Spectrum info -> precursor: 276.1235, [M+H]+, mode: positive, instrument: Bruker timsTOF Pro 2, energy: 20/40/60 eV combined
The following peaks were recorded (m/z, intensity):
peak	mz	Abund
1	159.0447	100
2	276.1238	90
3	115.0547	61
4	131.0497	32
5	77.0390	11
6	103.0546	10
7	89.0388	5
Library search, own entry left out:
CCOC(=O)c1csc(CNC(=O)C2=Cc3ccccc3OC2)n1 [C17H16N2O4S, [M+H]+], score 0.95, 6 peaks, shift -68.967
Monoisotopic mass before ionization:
275.1158
Molecular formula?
C15H17NO4
Peak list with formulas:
159.0447 C10H7O2+, 131.0497 C9H7O+, 115.0547 C9H7+, 103.0546 C8H7+, 77.0390 C6H5+
Predicted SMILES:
O=C(NCC1(CO)COC1)C1=Cc2ccccc2OC1
